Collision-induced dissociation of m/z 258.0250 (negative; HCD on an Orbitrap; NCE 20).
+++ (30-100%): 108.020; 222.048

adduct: [M+Cl]-
neutral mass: 223.0557
candidate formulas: C10H7F2N3O (-0.5 ppm), C5H13N5OS2 (-2.5 ppm), C12H11ClFN (-3.6 ppm), C7H14ClN3OS (+4.4 ppm), C13H6FN3 (+4.6 ppm)
formula: C10H7F2N3O
fragments: 222.048 C10H6F2N3O-, 108.020 C4H2N3O-
smiles: Fc1cccc(F)c1C(=O)Nc1ccn[nH]1
name: CRAC intermediate 1
